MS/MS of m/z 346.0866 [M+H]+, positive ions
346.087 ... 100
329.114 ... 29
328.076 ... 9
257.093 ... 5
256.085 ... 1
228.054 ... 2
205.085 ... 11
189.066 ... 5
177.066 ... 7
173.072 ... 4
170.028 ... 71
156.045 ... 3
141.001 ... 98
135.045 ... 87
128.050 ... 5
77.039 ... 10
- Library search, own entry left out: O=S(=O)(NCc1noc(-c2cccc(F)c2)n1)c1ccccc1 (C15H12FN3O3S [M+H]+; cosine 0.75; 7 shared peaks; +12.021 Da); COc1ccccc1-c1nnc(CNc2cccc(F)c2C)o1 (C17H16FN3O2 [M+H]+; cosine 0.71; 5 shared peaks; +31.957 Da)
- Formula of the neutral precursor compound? C16H15N3O4S
- Which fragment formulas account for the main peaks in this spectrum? 328.076 C16H14N3O3S+, 189.066 C10H9N2O2+, 177.066 C9H9N2O2+, 173.072 C10H9N2O+, 170.028 C7H8NO2S+, 141.001 C6H5O2S+, 77.039 C6H5+
- Diagnostic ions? 77.039 = phenyl
- Can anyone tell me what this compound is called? N-{[5-(4-methoxyphenyl)-1,2,4-oxadiazol-3-yl]methyl}benzenesulfonamide
- Which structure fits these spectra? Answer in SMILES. COc1ccc(-c2nc(CNS(=O)(=O)c3ccccc3)no2)cc1
- MS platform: Bruker timsTOF Pro 2
- Energy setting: 20 eV
- CCS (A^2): 177.6
